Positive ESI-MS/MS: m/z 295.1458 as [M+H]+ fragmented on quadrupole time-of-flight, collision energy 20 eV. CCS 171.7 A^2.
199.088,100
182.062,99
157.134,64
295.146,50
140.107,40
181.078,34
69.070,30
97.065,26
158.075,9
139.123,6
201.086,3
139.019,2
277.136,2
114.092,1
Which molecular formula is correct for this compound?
C15H19FN2O3
Can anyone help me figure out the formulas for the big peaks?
199.088 C9H12FN2O2+, 182.062 C9H9FNO2+, 181.078 C9H10FN2O+, 157.134 C8H17N2O+, 140.107 C8H14NO+, 139.123 C8H15N2+, 97.065 C6H9O+, 69.070 C5H9+
Exam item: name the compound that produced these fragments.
N-[2-(cyclopentylformamido)ethyl]-5-fluoro-2-hydroxybenzamide
Predicted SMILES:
O=C(NCCNC(=O)C1CCCC1)c1cc(F)ccc1O
